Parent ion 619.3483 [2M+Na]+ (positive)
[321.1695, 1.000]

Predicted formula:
C17H22N4O
Calculated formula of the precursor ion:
C34H44N8NaO2+
Fragment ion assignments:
321.1695 C17H22N4NaO+
MS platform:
Bruker timsTOF Pro 2
CE:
20 eV
Collision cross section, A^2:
241.3
